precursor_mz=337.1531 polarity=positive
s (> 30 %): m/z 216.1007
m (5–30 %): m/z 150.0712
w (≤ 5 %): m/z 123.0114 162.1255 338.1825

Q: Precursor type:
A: [M+Na]+
Q: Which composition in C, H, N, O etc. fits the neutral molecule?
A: C18H22N2O3
Q: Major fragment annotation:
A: 216.1007 C11H15NNaO2+
Q: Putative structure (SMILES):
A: c1cc(CN(C(=O)c2[nH]c(C)cc2C)C2CC2)cc(OC)c1O
Q: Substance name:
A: N-cyclopropyl-N-[(4-hydroxy-3-methoxyphenyl)methyl]-3,5-dimethyl-1H-pyrrole-2-carboxamide
Q: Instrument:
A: Bruker timsTOF Pro 2
Q: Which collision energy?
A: 20/40/60 eV combined
Q: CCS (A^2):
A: 182.6
